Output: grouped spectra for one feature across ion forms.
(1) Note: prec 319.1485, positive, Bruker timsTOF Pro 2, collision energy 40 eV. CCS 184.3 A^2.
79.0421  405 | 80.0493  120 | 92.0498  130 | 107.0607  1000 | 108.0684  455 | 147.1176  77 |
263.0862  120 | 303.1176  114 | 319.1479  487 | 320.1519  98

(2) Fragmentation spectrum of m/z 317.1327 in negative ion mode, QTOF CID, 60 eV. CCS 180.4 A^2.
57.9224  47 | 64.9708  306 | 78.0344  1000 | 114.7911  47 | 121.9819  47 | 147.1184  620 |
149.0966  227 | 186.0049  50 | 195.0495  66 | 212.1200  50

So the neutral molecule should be 318.1412 from 319.1485 as [M+H]+; 318.1400 from 317.1327 as [M-H]-.
Q: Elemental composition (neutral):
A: C17H22N2O2S
Q: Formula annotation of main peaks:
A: from the [M-H]- precursor, 195.0495 C10H11O2S-, 147.1184 C11H15-, 78.0344 C5H4N-, 64.9708 HO2S-
Q: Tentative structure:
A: Cc1ccc(C(C)(C)C)cc1S(=O)(=O)NCc1cccnc1
Q: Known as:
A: 5-tert-butyl-2-methyl-N-[(pyridin-3-yl)methyl]benzene-1-sulfonamide
